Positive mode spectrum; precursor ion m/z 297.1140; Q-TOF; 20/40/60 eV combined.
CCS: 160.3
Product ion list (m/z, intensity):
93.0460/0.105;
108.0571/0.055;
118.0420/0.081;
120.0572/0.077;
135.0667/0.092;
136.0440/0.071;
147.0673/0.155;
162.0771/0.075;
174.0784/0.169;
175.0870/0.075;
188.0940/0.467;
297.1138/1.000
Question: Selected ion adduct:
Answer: [M+H]+
Question: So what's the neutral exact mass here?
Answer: 296.1055
Question: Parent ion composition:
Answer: C11H17N6O2S+
Question: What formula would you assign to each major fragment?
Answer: 188.0940 C9H10N5+; 174.0784 C8H8N5+; 147.0673 C7H7N4+
Question: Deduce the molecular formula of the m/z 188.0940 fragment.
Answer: C9H10N5+
Question: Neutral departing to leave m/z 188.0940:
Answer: C2H7NO2S
Question: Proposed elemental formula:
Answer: C11H16N6O2S
Question: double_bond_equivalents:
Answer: 7
Question: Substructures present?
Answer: aniline nitrogen; sulfonamide; pyrazole
Question: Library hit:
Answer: N-(2-{[6-(1H-pyrazol-1-yl)pyrazin-2-yl]amino}ethyl)ethane-1-sulfonamide
Question: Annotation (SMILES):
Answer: CCS(=O)(=O)NCCNc1cncc(-n2cccn2)n1
